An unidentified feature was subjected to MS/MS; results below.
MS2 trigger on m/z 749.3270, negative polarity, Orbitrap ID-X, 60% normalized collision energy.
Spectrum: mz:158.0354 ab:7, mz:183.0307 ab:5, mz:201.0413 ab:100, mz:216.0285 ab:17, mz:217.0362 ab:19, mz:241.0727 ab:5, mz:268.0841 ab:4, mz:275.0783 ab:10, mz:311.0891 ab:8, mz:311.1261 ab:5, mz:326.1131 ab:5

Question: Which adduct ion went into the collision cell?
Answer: [M-H]-
Question: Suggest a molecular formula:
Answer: C37H42N12O6
Question: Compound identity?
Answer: STING agonist-3
Question: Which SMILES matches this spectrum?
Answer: CCn1nc(C)cc1C(=O)Nc1nc2cc(C(N)=O)ccc2n1CC=CCn1c(NC(=O)c2cc(C)nn2CC)nc2cc(C(N)=O)cc(OCCCO)c21
